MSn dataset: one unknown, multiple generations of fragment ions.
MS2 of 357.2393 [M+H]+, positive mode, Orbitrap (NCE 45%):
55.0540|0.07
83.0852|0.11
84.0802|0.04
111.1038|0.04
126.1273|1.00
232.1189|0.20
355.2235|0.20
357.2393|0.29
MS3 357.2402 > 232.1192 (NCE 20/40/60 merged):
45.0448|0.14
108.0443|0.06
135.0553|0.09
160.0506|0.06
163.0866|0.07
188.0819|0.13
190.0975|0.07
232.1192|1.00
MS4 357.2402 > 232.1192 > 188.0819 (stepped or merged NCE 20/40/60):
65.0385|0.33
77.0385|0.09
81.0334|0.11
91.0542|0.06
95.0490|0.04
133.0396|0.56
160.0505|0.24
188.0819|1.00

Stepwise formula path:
C19H29N6O+ -(C8H15N)-> C11H14N5O+ -(CH4N2)-> C10H10N3O+
From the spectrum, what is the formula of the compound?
C19H28N6O
Give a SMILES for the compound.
CCOc1ccc(Nc2nc(N)nc(CN3CC(C)CC(C)C3)n2)cc1
